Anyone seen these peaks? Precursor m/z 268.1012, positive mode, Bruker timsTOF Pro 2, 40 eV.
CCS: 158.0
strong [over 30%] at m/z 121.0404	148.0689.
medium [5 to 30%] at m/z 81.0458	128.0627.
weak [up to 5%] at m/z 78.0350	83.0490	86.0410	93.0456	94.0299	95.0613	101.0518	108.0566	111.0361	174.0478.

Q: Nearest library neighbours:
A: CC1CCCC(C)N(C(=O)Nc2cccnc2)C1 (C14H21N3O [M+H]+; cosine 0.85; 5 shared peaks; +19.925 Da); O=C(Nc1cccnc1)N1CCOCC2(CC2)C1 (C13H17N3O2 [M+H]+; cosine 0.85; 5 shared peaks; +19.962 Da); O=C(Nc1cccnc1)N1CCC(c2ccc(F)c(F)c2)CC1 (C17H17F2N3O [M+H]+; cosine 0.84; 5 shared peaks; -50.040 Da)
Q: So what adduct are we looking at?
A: [M+H]+
Q: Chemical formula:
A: C11H11F2N5O
Q: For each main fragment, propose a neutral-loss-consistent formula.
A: 148.0689 C5H8F2N3+; 121.0404 C6H5N2O+
Q: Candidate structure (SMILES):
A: FC(F)Cn1ccc(NC(=O)Nc2cccnc2)n1
